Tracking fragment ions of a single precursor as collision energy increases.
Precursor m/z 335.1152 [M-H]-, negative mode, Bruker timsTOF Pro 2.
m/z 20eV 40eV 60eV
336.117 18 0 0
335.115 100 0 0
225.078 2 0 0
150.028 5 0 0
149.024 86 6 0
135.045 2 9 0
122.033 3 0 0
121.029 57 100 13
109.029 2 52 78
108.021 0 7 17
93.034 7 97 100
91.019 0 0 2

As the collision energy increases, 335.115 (C18H15N4O3-) gives way to 93.034 (C6H5O-) as the dominant ion.
Question: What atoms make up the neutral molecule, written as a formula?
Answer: C18H16N4O3
Question: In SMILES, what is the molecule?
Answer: O=C(Nc1ccnn1Cc1ccccn1)C1COc2ccccc2O1
Question: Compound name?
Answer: N-{1-[(pyridin-2-yl)methyl]-1H-pyrazol-5-yl}-2,3-dihydro-1,4-benzodioxine-2-carboxamide
